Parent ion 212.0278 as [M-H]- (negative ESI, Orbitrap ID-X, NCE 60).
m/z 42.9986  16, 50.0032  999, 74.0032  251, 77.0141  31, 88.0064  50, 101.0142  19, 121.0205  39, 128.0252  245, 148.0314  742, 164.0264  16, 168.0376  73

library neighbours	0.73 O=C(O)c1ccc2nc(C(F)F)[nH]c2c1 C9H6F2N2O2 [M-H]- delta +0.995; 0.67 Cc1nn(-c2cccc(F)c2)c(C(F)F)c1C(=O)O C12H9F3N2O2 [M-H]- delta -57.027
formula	C8H5F2N3O2
precursor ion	C8H4F2N3O2-
neutral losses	CO2 (carbon dioxide) to 168.0376
smiles	O=C(O)c1c(C(F)F)nc2cnccn12
